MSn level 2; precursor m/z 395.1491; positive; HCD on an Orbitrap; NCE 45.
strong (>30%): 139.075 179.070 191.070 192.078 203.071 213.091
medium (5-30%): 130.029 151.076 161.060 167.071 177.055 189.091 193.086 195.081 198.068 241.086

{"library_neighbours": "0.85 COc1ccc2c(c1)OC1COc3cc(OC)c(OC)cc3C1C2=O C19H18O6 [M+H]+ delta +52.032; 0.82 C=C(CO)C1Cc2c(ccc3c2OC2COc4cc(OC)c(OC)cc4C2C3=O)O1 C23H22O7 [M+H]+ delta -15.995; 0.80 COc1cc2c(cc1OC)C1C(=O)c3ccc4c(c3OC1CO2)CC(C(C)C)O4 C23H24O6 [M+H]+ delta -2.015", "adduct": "[M+H]+", "formula": "C23H22O6", "precursor_ion": "C23H23O6+", "fragments": "213.091 C14H13O2+, 203.071 C12H11O3+, 192.078 C11H12O3+", "class": "Isoflavonoids / Rotenoids", "smiles": "COc1cc2c(cc1OC)C1C(=O)c3ccc4c(c3OC1CO2)C=CC(C)(C)O4", "name": "Deguelin", "reported_from": "Tephrosia vogelii, Tephrosia strigosa, Tephrosia purpurea, among others"}
